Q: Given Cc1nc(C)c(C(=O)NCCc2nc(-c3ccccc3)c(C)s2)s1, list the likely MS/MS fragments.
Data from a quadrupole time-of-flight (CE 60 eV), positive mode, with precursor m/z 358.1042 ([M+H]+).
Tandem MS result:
m/z 70.9960 / 29 | 105.0705 / 29 | 112.0222 / 60 = C5H6NS+ | 115.0549 / 48 | 116.0624 / 28 | 134.0192 / 100 | 140.0171 / 26 = C6H6NOS+ | 147.0271 / 27 | 148.0347 / 24 | 149.0426 / 40 | 186.0386 / 5 = C11H8NS+ | 202.0693 / 96 = C12H12NS+.
CCS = 185.0
